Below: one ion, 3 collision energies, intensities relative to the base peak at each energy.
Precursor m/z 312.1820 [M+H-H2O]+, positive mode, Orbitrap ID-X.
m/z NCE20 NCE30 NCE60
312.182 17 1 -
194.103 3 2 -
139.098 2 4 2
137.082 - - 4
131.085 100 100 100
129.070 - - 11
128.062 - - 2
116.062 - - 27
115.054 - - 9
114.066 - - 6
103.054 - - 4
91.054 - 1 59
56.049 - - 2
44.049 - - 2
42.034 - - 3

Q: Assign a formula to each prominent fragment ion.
131.085 C10H11+, 129.070 C10H9+, 116.062 C9H8+, 91.054 C7H7+
Molecular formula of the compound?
C17H23N5O2
Suggested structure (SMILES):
Cc1nc2n(n1)CCN(C(=O)NCc1ccc(C(C)(C)O)cc1)C2
